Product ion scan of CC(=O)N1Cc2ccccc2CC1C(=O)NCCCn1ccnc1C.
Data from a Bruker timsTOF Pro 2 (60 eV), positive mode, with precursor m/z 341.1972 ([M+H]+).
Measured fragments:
86.061:57[C4H8NO+] 105.070:26[C8H9+] 115.055:63[C9H7+] 117.058:79[C8H7N+] 130.066:458[C9H8N+] 132.082:999[C9H10N+]
